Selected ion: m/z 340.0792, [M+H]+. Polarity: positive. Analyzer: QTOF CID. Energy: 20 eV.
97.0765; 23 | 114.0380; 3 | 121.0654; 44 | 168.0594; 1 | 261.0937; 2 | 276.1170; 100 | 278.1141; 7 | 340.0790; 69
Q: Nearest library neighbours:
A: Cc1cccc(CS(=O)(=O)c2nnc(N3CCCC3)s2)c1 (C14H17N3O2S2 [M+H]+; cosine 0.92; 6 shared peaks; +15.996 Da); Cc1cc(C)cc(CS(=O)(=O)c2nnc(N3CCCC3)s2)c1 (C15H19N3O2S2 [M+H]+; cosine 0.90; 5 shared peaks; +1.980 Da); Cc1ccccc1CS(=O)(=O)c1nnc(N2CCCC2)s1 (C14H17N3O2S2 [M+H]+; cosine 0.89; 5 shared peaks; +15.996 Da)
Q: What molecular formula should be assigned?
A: C14H17N3O3S2
Q: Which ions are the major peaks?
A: 121.0654 C8H9O+
Q: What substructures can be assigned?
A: sulfone, methoxy, benzene ring, pyrrolidine
Q: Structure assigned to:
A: 2-[(3-methoxyphenyl)methanesulfonyl]-5-(pyrrolidin-1-yl)-1,3,4-thiadiazole
Q: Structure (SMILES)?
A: COc1cccc(CS(=O)(=O)c2nnc(N3CCCC3)s2)c1
